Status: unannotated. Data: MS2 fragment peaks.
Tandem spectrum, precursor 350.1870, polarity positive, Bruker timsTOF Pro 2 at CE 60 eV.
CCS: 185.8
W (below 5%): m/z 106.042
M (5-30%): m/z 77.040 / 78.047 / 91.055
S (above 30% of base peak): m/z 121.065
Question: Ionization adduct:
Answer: [M+H]+
Question: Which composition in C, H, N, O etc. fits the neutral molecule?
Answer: C21H23N3O2
Question: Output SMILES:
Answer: C=CCN(Cc1ccc(OC)cc1)Cc1cc(=O)n2cc(C)ccc2n1
